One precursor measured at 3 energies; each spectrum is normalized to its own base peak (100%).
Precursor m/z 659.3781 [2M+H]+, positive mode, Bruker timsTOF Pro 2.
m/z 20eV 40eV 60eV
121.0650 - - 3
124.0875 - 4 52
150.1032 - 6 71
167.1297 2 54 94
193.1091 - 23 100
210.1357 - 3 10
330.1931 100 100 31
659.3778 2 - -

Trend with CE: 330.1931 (C17H24N5O2+) dominant early, 193.1091 (C9H13N4O+) dominant late.
fragments	330.1931 C17H24N5O2+, 193.1091 C9H13N4O+, 167.1297 C8H15N4+, 150.1032 C8H12N3+, 124.0875 C6H10N3+
formula	C17H23N5O2
smiles	CC(NC(=O)NC(C)c1nnc2n1CCCC2)c1cccc(O)c1
